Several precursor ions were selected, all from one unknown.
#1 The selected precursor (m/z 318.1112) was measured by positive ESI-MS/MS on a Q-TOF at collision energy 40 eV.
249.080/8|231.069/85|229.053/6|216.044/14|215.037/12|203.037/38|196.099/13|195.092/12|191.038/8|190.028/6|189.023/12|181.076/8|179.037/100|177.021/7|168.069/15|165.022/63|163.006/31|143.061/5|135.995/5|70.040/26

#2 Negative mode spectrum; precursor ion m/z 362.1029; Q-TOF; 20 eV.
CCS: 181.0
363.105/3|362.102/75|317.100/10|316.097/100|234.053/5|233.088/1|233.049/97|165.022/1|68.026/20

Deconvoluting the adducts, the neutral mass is 317.1039 from 318.1112 as [M+H]+; 317.1047 from 362.1029 as [M+HCOO]-.
{"formula": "C15H16ClN5O", "fragments": "from the [M+HCOO]- precursor, 316.097 C15H15ClN5O-; 233.049 C12H10ClN2O-; 68.026 C2H2N3-", "smiles": "n1ccn(CC2(O)CCCN(c3ccc(C#N)c(Cl)c3)C2)n1"}
